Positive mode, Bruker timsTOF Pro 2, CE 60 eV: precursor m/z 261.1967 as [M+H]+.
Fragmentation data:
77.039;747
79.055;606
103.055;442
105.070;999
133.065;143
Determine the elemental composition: C16H24N2O. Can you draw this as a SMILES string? c1(C)cc(C)ccc1C(=O)N1CCCC(CNC)C1.
